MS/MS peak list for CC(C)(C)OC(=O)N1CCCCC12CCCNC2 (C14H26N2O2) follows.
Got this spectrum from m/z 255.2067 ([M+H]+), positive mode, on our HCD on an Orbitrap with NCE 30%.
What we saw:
```text
138.128|16 C9H16N+
155.154|100 C9H19N2+
199.144|42 C10H19N2O2+
```
